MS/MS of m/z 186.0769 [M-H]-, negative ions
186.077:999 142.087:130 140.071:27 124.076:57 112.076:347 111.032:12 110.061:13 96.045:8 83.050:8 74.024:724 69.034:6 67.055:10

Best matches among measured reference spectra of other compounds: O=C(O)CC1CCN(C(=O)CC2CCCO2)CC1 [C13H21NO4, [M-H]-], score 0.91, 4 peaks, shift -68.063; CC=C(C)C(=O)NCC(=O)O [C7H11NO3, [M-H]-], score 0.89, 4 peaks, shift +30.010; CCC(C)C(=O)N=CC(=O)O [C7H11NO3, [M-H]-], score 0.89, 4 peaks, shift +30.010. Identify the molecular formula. C8H13NO4. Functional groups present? carboxylic acid; amide. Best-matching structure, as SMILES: OC(=O)CNC(=O)C1CCOCC1. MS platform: Orbitrap ID-X, MSn scans merged into one pseudo-MS2. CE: stepped or merged NCE 20/30/40/60.
